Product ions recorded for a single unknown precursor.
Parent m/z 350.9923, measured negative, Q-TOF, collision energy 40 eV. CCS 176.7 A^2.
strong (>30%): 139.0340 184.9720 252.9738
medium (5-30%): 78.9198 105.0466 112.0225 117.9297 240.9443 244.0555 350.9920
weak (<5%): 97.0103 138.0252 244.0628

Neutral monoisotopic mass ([M-H]-): 350.9923 + 1.0073 = 351.9996 Da
Allowing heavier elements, C13H13BrN4OS fits at +0.7 ppm (RDBE 9).
Fragment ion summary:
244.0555 C12H10N3OS-, loss of CH2BrN
184.9720 C6H6BrN2-, loss of C7H6N2OS
139.0340 C6H7N2S-, loss of C7H5BrN2O
112.0225 C5H6NS-, loss of C8H6BrN3O
105.0466 C6H5N2-, loss of C7H7BrN2OS
78.9198 Br-, loss of C13H12N4OS; bromide
For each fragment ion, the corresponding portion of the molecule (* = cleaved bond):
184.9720 *c1[nH]nc(C2CC2)c1Br
139.0340 *Nc1nc2c(s1)CCC2
105.0466 *c1[nH]nc(C2CC2)c1*
The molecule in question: 4-bromo-N-{4H,5H,6H-cyclopenta[d][1,3]thiazol-2-yl}-3-cyclopropyl-1H-pyrazole-5-carboxamide (C13H13BrN4OS), SMILES O=C(Nc1nc2c(s1)CCC2)c1[nH]nc(C2CC2)c1Br.
